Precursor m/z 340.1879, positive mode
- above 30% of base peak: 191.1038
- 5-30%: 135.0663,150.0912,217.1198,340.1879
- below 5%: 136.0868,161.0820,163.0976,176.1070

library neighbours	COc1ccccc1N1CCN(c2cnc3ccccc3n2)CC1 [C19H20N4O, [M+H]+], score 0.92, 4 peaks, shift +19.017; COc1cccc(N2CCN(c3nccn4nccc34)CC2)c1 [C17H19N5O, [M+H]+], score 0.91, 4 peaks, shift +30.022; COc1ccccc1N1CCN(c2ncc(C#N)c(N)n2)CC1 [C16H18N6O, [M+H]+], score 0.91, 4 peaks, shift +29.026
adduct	[M+H]+
formula	C17H21N7O
groups	methoxy, aniline nitrogen, benzene ring, piperazine, pyrimidine
smiles	CCn1nnc2c(N3CCN(c4ccccc4OC)CC3)ncnc21
instrument	Orbitrap ID-X
collision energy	NCE 30%
